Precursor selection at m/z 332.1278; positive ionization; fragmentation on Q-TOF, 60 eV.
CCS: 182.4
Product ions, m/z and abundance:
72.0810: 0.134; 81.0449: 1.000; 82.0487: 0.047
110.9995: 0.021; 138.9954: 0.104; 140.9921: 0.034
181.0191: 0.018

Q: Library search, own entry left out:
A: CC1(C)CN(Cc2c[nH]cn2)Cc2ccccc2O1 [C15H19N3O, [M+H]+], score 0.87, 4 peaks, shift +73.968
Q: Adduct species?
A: [M+H]+
Q: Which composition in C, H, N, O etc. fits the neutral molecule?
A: C16H18ClN5O
Q: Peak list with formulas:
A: 81.0449 C4H5N2+; 72.0810 C4H10N+
Q: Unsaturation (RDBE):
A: 10
Q: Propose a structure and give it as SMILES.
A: CC(C)N(Cc1c[nH]cn1)Cc1nnc(-c2ccccc2Cl)o1
